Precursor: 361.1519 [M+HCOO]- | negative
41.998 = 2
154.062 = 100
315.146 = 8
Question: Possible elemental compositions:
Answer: C16H20N4O3 (+0.5 ppm), C12H25FO8 (+1.1 ppm), C13H24ClF3N2O (+2.4 ppm), C13H27ClF2N2S (-4.6 ppm), C15H24O7 (+4.7 ppm); 19 CHNOPSFCl formulas within 5 ppm
Question: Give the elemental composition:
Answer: C16H20N4O3
Question: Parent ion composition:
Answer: C17H21N4O5-
Question: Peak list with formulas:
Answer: 315.146 C16H19N4O3-; 154.062 C6H8N3O2-
Question: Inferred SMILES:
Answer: CCc1ccc(NC(=O)NCc2cn(C)c(=O)[nH]c2=O)cc1C
Question: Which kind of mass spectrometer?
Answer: Orbitrap ID-X
Question: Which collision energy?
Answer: NCE 20
